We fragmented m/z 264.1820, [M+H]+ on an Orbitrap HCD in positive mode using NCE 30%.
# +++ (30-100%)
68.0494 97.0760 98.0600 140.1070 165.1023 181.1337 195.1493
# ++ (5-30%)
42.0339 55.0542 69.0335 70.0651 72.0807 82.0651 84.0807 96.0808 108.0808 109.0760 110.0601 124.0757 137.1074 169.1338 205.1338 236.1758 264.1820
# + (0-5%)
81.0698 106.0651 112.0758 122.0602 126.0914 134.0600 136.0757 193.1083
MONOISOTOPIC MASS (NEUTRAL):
263.1746
Which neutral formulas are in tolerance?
C13H21N5O (+0.4 ppm), C13H29NS2 (+2.2 ppm), C10H22FN5O2 (-3.9 ppm)
Elemental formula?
C13H21N5O
Assign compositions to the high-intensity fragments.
181.1337 C10H17N2O+, 169.1338 C9H17N2O+, 165.1023 C9H13N2O+, 140.1070 C8H14NO+, 98.0600 C5H8NO+, 97.0760 C5H9N2+, 72.0807 C4H10N+, 68.0494 C4H6N+
What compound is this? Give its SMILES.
Cn1cc(CN2CCC(C(=O)N3CCCC3)C2)nn1
